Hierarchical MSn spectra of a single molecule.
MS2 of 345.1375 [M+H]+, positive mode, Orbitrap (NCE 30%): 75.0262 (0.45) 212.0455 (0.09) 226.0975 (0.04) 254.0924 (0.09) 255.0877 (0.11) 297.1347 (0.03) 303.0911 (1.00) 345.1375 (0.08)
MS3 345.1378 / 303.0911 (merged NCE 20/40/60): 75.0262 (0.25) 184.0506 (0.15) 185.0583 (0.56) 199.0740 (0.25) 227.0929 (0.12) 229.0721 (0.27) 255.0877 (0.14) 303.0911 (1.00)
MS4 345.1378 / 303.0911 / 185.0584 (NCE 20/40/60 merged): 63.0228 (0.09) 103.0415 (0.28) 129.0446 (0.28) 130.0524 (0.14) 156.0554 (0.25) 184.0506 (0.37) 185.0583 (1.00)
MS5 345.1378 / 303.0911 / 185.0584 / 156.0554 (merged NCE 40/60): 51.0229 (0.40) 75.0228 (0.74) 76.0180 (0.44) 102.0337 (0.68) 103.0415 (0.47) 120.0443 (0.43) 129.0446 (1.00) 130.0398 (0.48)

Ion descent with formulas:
C17H21N4O2S+, minus C3H6 gives C14H15N4O2S+, minus C4H8NOS gives C10H7N3O+, minus CHO gives C9H6N3+
Give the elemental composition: C17H20N4O2S
Suggested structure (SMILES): CSCCNC(=O)c1cc(-c2ccco2)nc2c1cnn2C(C)C
